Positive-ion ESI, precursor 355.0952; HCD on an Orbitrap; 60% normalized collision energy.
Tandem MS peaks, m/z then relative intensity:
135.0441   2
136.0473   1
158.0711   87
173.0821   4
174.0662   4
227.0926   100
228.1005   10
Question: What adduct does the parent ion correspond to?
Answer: [M+H]+
Question: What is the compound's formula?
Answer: C18H15ClN4O2
Question: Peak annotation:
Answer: 227.0926 C12H11N4O+; 173.0821 C9H9N4+
Question: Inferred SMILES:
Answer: CC(Oc1cccc(Cl)c1)c1nc(-c2ccc3ncn(C)c3c2)no1
Question: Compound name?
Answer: 6-{5-[1-(3-CHLOROPHENOXY)ETHYL]-1,2,4-OXADIAZOL-3-YL}-1-METHYL-1H-1,3-BENZODIAZOLE
